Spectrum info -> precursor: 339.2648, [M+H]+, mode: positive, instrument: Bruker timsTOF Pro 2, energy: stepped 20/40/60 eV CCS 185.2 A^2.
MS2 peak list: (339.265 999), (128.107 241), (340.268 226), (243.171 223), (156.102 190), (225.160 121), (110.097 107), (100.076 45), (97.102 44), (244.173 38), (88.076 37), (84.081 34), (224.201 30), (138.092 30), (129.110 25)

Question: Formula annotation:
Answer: C19H34N2O3
Question: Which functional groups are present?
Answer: amide, tertiary amine, piperidine, morpholine
Question: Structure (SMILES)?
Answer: CC1CCCCC1OCCN1CCCC(C(=O)N2CCOCC2)C1
